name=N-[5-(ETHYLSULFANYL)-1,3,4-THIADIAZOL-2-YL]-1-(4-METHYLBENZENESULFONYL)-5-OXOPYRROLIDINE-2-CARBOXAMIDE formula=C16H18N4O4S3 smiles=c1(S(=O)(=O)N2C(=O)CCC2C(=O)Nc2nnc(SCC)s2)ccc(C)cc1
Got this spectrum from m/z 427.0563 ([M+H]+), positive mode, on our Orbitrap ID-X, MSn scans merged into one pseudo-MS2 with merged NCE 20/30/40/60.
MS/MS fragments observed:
S > 30 %: m/z 65.0384 / 91.0541 / 109.0647 / 119.0603 / 155.0160 / 228.0261 / 427.0559
M 5–30 %: m/z 200.0308
